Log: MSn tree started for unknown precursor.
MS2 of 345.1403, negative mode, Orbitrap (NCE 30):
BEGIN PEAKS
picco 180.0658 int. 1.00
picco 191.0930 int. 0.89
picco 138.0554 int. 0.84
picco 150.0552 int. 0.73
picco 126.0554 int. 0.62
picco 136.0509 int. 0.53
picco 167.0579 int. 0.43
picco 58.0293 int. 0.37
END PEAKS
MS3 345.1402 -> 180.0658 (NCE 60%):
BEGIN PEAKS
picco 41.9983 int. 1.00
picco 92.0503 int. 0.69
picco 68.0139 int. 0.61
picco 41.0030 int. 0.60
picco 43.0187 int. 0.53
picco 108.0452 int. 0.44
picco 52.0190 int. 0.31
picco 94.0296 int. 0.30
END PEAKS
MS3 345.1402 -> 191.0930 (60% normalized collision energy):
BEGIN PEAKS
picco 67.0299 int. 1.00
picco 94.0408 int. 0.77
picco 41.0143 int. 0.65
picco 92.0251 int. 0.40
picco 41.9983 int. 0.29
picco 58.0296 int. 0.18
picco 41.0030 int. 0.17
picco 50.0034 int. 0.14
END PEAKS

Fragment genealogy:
C13H21N4O7- -(C4H11N3O4)-> C9H10NO3-
C13H21N4O7- -(C5H6N4O2)-> C8H15O5-
Which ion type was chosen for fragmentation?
[M-H]-
What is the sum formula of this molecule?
C13H22N4O7
Name:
Laninamivir
Structure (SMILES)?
C1=C(C(=O)O)OC(C(OC)C(O)CO)C(NC(C)=O)C1N=C(N)N
